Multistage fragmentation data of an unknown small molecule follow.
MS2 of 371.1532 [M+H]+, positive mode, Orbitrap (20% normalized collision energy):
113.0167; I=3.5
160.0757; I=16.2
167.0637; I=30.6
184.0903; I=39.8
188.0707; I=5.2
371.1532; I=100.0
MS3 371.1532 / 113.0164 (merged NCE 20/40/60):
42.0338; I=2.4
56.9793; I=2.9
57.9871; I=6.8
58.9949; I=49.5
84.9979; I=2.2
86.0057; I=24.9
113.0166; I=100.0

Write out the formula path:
C19H23N4O2S+, minus C15H18N2O2 gives C4H5N2S+
FORMULA	C19H22N4O2S
SMILES	COc1ccc2[nH]cc(CC(=O)NC3CCN(c4nccs4)CC3)c2c1
